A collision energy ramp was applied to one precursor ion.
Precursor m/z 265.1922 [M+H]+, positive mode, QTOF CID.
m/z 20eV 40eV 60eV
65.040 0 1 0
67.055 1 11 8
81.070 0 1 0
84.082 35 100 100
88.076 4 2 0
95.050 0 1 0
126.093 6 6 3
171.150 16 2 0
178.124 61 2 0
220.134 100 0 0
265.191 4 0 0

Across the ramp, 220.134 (C13H18NO2+) is the base peak at the low end and 84.082 (C5H10N+) at the high end.
1. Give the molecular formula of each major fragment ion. 220.134 C13H18NO2+, 178.124 C11H16NO+, 171.150 C9H19N2O+, 84.082 C5H10N+, 67.055 C5H7+
2. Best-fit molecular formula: C15H24N2O2
3. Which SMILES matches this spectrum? CCNC(=O)CC1CCCCN1C(=O)C1CC=CC1
